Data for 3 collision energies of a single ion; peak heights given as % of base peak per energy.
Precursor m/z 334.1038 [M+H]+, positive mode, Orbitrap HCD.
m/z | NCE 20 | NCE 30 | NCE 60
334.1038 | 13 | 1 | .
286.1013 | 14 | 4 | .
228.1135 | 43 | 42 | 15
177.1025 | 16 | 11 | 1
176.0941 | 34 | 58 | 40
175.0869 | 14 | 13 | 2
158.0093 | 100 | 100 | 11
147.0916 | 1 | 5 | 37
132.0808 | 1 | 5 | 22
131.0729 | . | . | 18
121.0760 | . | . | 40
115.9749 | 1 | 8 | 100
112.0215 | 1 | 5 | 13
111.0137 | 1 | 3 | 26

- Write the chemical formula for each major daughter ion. 286.1013 C15H16N3OS+, 177.1025 C10H13N2O+, 176.0941 C10H12N2O+, 175.0869 C10H11N2O+, 158.0093 C6H8NS2+, 147.0916 C9H11N2+, 132.0808 C9H10N+, 131.0729 C9H9N+
- Top-ranked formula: C16H19N3OS2
- Top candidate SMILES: CSCc1cnc(CNc2ccc3c(c2)CCCC(=O)N3)s1
